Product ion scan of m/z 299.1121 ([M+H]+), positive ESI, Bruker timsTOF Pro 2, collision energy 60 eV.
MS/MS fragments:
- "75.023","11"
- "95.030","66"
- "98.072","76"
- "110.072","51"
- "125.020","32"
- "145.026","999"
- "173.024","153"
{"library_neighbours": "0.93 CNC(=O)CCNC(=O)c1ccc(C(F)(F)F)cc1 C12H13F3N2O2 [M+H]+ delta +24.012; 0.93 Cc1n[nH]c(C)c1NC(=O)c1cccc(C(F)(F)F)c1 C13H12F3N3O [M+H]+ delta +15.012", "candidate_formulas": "C13H13F3N4O (+2.3 ppm), C15H14N4O3 (-5.9 ppm), C8H16F2N6O2S (+8.3 ppm), C10H22N2O4S2 (+9.1 ppm); 39 CHNOPSFCl formulas within 10 ppm", "formula": "C13H13F3N4O", "groups": "amide; benzene ring; trifluoromethyl", "smiles": "c1(CNC(=O)c2ccc(C(F)(F)F)cc2)nnc(C)n1C"}
